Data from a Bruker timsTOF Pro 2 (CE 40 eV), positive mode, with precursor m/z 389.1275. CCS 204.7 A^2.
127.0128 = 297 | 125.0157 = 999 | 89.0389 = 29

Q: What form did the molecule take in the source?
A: [M+H]+
Q: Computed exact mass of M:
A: 388.1190
Q: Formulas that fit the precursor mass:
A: C10H19ClF6N6O (-2.8 ppm), C20H21ClN2O4 (+3.2 ppm), C15H26F2O5S2 (+3.2 ppm), C13H20N6O6S (+9.6 ppm); 150 CHNOPSFCl formulas within 10 ppm
Q: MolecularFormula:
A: C20H21ClN2O4
Q: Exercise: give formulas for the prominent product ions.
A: 125.0157 C7H6Cl+
Q: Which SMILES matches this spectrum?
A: COC(=O)C1(C)CC(C(=O)Nc2ccc(=O)n(Cc3ccc(Cl)cc3)c2)C1
